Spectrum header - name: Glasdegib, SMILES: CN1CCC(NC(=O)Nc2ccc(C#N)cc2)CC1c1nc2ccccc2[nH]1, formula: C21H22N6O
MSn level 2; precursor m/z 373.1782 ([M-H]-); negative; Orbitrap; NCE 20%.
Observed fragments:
strong (>30%): 229.1449
medium (5-30%): 117.0452 255.1243 373.1769
